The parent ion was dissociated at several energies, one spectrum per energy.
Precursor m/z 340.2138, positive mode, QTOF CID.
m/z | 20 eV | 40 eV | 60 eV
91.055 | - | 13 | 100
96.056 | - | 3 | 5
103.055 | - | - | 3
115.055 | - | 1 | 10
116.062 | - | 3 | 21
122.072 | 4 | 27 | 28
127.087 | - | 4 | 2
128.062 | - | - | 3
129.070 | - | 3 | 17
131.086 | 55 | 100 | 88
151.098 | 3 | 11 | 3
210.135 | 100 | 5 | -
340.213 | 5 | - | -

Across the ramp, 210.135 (C9H16N5O+) is the base peak at the low end and 91.055 (C7H7+) at the high end.
1. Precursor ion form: [M+H]+
2. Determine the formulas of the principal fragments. 210.135 C9H16N5O+, 151.098 C7H11N4+, 131.086 C10H11+, 129.070 C10H9+, 122.072 C6H8N3+, 116.062 C9H8+, 91.055 C7H7+
3. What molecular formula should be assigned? C19H25N5O
4. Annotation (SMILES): c1nc2n(n1)CC(NCC(=O)N(C)C1CCCc3ccccc31)CC2
